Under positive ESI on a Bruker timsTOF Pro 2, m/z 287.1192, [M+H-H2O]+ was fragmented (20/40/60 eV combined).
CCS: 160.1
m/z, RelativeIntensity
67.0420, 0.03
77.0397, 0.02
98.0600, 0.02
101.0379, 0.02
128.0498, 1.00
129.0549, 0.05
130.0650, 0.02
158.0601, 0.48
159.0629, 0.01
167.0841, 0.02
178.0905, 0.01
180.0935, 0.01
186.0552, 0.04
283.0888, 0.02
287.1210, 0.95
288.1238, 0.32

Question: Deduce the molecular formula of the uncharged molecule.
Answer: C16H17FN2O3
Question: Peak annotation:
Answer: 186.0552 C11H8NO2+; 158.0601 C10H8NO+; 128.0498 C9H6N+; 67.0420 C4H5N+
Question: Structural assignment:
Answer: O=C(Cn1ccc2ccccc2c1=O)N1CC(F)CC1CO
